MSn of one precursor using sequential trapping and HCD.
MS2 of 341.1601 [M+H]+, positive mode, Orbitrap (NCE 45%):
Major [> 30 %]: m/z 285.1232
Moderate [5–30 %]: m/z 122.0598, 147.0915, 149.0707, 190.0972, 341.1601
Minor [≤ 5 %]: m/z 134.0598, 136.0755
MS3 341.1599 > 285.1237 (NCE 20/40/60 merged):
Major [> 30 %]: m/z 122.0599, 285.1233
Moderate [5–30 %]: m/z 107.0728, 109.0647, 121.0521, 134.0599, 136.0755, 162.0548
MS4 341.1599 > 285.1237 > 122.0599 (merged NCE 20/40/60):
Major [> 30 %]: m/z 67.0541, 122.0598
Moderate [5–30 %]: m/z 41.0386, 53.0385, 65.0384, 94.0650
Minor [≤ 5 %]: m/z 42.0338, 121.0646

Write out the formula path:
C18H21N4O3+ -(C2H4N2)-> C16H17N2O3+ -(C9H9NO2)-> C7H8NO+
Formula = C18H20N4O3
Smiles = COc1ccc(NC(=O)Cn2c(C)cc(-c3nnc(C)o3)c2C)cc1
